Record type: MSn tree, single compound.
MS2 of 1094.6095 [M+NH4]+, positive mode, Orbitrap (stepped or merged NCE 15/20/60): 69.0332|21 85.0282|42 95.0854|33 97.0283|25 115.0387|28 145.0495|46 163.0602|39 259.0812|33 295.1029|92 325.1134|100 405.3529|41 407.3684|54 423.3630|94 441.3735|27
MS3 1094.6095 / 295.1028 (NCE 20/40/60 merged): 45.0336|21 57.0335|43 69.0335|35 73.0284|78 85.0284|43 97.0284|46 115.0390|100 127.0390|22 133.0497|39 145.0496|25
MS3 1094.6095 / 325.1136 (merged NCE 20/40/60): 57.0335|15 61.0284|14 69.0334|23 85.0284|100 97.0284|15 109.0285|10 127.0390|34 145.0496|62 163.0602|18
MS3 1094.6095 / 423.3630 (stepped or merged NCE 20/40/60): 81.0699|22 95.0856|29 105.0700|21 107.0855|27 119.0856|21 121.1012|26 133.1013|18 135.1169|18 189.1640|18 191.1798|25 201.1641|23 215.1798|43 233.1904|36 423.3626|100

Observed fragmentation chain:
C53H92NO22+, minus C42H73NO13 gives C11H19O9+
C53H92NO22+, minus C41H71NO12 gives C12H21O10+
Which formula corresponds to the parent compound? C53H88O22. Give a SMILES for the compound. CC1(C)CCC2(COC3OC(CO)C(O)C(O)C3O)C(O)CC3(C)C(=CCC4C5(C)CCC(OC6OC(COC7OC(COC8OCC(O)C(O)C8O)C(O)C(O)C7O)C(O)C(O)C6O)C(C)(C)C5CCC43C)C2C1.
